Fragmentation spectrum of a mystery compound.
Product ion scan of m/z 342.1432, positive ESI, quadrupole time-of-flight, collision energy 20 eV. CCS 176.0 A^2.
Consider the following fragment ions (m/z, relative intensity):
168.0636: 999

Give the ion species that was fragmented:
[M+H]+
If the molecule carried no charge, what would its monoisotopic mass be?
341.1351
Which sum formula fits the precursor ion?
C16H19F3N3O2+
What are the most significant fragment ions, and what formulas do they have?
168.0636 C6H9F3NO+
Label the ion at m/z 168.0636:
C6H9F3NO+
Neutral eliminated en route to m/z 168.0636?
C10H10N2O
Formula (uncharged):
C16H18F3N3O2
How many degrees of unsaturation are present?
8
What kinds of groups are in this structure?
amide; tertiary amine; nitrile; benzene ring; morpholine; trifluoromethyl
Compound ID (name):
N-[(3-cyanophenyl)methyl]-N-methyl-4-(2,2,2-trifluoroethyl)morpholine-3-carboxamide
Structure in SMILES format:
N#Cc1cccc(CN(C)C(=O)C2COCCN2CC(F)(F)F)c1
